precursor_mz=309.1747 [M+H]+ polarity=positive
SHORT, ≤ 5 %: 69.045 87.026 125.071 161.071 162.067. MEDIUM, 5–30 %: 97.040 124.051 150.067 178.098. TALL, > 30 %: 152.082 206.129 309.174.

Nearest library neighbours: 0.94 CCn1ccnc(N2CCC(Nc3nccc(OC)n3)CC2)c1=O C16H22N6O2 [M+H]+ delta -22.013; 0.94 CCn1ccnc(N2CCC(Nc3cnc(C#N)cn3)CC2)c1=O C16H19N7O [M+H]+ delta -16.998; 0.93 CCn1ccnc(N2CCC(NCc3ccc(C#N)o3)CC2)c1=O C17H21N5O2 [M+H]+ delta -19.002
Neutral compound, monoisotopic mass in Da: 308.1671
Best-fit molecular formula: C15H24N4OS
Deduce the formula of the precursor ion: C15H25N4OS+
Peak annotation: 206.129 C11H16N3O+, 178.098 C9H12N3O+, 152.082 C7H10N3O+, 150.067 C7H8N3O+, 124.051 C5H6N3O+
What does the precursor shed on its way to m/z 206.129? C4H9NS
Can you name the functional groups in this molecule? secondary amine, thioether, piperidine
Predicted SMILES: CCn1ccnc(N2CCC(NC3CCSC3)CC2)c1=O
MS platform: Bruker timsTOF Pro 2
Which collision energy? 20/40/60 eV combined
CCS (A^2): 170.7
